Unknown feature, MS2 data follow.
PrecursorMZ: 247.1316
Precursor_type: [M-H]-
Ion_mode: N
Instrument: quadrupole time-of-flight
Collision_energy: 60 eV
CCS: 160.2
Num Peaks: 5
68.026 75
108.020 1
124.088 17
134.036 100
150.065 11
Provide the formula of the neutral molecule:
C11H16N6O
Output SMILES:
CC(C)c1cc(NC(=O)C(C)n2cncn2)[nH]n1
